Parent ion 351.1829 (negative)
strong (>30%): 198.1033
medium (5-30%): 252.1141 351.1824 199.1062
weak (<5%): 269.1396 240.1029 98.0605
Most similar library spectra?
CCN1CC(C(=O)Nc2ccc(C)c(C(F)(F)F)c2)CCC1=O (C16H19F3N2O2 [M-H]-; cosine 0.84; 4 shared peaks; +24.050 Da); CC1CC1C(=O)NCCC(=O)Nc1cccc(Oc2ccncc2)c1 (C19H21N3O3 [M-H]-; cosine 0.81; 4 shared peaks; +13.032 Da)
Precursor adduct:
[M-H]-
Determine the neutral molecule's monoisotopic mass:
352.1899
Which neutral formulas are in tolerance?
C20H24N4O2 (+0.7 ppm), C19H28O6 (+4.5 ppm), C17H34ClO3P (-9.2 ppm); 39 CHNOPSFCl formulas within 10 ppm
What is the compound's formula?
C20H24N4O2
What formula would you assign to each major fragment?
269.1396 C15H17N4O-; 252.1141 C15H14N3O-; 198.1033 C12H12N3-
Identity:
3-[(2-methylcyclopropyl)formamido]-N-{2-phenyl-2H,4H,5H,6H-cyclopenta[c]pyrazol-3-yl}propanamide
Canonical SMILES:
C1(C)CC1C(=O)NCCC(=O)Nc1c2c(nn1-c1ccccc1)CCC2
Instrument:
Bruker timsTOF Pro 2
Which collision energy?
40 eV
Collision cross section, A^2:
191.0
